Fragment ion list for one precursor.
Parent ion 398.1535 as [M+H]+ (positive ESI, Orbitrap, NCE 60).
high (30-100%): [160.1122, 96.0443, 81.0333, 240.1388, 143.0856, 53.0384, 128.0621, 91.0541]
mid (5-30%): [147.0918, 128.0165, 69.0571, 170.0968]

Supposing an [M+H]+ ion, M works out to 398.1535 - 1.0073 = 397.1462 Da.
5 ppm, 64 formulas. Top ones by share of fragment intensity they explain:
C21H23N3O3S +0.5 ppm, 100%
C11H21F2N9O3S +1.5 ppm, 100%
C18H24FN3O4S -2.3 ppm, 100%
Parsimony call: C21H23N3O3S (+0.5 ppm, RDBE 12) beats C11H21F2N9O3S, which covers the fragments equally but needs more heteroatom kinds.
So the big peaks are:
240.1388 C16H18NO+, loss of C5H6N2O2S
170.0968 C12H12N+, loss of C9H12N2O3S
160.1122 C11H14N+, loss of C10H10N2O3S
147.0918 C9H11N2+, loss of C12H13NO3S
69.0571 C4H7N+, loss of C17H17N2O3S
53.0384 C4H5+, loss of C17H19N3O3S
Pieces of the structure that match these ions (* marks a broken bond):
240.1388 *CCCC(*)c1nc(-c2ccccc2)c(C(C)C)o1
69.0571 *C1CCCN1*
Match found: C21H23N3O3S / O=S(=O)(c1ccccn1)N1CCCC1c1nc(-c2ccccc2)c(C(C)C)o1
